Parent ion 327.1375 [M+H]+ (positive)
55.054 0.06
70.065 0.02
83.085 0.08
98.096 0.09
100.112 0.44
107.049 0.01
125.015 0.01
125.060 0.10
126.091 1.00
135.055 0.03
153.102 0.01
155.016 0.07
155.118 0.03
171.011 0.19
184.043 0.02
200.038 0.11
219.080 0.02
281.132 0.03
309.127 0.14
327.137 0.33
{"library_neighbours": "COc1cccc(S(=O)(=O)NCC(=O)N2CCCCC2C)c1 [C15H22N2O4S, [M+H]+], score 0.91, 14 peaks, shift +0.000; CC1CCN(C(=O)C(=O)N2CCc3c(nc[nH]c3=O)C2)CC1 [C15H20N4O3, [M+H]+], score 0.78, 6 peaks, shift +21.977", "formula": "C15H22N2O4S", "smiles": "N(CC(=O)N1CCCCCC1)S(=O)(=O)c1cccc(OC)c1", "instrument": "Orbitrap ID-X", "collision_energy": "NCE 30%"}
